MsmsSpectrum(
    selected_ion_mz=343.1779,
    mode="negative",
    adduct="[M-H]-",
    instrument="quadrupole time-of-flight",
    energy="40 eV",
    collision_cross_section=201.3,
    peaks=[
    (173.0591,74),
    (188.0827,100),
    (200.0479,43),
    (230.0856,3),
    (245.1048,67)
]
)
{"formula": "C18H24N4O3", "precursor_ion": "C18H23N4O3-", "fragments": "245.1048 C12H13N4O2-; 200.0479 C10H6N3O2-; 188.0827 C10H10N3O-", "smiles": "COc1ccccc1-c1cc(NC(=O)CNC(=O)CC(C)(C)C)[nH]n1"}
